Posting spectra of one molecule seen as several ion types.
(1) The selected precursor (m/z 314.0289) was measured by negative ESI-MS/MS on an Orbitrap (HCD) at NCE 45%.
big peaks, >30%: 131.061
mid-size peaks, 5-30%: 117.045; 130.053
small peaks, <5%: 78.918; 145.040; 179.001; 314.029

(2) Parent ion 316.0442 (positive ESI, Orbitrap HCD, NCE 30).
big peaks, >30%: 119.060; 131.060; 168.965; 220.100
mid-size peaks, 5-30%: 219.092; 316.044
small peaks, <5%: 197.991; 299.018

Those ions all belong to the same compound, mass 315.0362 from 314.0289 as [M-H]-; 315.0369 from 316.0442 as [M+H]+.
{"formula": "C15H14BrN3", "fragments": "from the [M-H]- precursor, 131.061 C8H7N2-, 130.053 C8H6N2-, 117.045 C7H5N2-, 78.918 Br-", "smiles": "Brc1ccc(CNCc2nc3ccccc3[nH]2)cc1"}
